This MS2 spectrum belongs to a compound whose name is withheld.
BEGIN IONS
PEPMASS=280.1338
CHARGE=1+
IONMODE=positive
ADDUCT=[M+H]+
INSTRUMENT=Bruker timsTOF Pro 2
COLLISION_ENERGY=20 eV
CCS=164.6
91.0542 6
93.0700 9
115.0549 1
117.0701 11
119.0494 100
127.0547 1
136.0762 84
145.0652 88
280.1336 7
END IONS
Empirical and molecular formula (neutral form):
C18H17NO2
Top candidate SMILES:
Cc1ccccc1C(=O)NCCc1cc2ccccc2o1
